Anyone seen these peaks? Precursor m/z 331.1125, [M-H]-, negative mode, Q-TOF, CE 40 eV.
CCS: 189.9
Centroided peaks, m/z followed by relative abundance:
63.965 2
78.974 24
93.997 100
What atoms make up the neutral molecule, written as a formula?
C17H20N2O3S
Fragment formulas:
93.997 CH4NO2S-; 78.974 HNO2S-
Annotation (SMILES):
Cc1cc(C)cc(C(=O)Nc2ccc(CNS(C)(=O)=O)cc2)c1
